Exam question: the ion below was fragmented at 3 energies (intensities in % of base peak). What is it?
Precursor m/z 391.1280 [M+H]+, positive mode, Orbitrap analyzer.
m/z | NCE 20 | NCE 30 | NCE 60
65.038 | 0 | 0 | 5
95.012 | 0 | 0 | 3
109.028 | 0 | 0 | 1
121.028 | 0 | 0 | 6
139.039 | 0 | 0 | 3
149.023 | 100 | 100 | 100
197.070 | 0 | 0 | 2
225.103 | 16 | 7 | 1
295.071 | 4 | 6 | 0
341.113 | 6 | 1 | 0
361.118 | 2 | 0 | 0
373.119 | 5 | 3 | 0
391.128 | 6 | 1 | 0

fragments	225.103 C14H13N2O+, 149.023 C8H5O3+
formula	C22H18N2O5
smiles	O=C(Nc1ccc2c(c1)N(C(=O)c1ccco1)CCC2)c1ccc2c(c1)OCO2
